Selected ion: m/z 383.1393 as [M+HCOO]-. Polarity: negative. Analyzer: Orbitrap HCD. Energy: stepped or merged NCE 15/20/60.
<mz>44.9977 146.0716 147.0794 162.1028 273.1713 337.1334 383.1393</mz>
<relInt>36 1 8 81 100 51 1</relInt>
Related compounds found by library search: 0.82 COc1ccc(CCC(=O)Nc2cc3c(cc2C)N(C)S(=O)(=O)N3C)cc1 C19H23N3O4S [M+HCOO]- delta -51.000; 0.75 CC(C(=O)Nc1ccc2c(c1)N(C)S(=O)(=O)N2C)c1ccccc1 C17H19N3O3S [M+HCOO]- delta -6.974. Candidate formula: C15H22N4O3S. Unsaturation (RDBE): 7. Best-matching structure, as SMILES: Cc1cc2c(cc1NC(=O)NC1CCCC1)N(C)S(=O)(=O)N2C.
